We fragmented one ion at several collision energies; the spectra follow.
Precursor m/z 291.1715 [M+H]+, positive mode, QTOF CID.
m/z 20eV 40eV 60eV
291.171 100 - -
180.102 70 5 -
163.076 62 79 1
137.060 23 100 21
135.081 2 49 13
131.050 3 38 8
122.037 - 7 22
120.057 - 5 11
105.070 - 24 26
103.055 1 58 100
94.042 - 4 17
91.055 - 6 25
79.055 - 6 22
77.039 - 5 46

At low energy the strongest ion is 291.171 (C16H23N2O3+), but at high energy 103.055 (C8H7+) outgrows it.
Which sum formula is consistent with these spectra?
C16H22N2O3
Canonical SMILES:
COc1cccc2c1OCC(NC(=O)NC1CCCC1)C2
